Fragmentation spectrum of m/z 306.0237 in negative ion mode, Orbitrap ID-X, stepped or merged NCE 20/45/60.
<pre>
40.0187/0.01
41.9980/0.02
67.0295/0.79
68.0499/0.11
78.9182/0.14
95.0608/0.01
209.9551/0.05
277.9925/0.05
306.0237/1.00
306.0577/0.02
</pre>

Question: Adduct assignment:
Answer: [M-H]-
Question: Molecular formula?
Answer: C13H14BrN3O
Question: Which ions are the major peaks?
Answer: 277.9925 C11H9BrN3O-; 209.9551 C8H5BrNO-; 78.9182 Br-; 67.0295 C3H3N2-
Question: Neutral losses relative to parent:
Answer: C2H4 (ethylene) to 277.9925
Question: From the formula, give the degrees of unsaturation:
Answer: 8
Question: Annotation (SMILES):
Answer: CCn1nccc1C(=O)Nc1ccc(Br)c(C)c1
